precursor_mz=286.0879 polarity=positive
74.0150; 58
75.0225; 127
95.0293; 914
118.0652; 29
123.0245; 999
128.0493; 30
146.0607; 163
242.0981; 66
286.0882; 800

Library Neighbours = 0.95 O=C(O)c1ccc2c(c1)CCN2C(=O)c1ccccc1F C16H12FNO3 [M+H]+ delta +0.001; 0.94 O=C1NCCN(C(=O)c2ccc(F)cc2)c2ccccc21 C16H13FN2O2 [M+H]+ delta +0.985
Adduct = [M+H]+
Formula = C16H12FNO3
Smiles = O=C(O)c1ccc2c(c1)CCN2C(=O)c1cccc(F)c1
Instrument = Bruker timsTOF Pro 2
Collision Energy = 20/40/60 eV combined
Ccs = 165.0
